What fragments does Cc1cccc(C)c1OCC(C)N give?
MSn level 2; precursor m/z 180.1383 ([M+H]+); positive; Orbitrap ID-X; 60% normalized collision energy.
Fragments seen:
>30% at m/z 58.065, 79.054, 95.049.
5-30% at m/z 41.039, 42.034, 43.042, 77.039, 91.054, 103.055, 105.070.
<5% at m/z 51.023, 53.039, 93.070, 121.065.
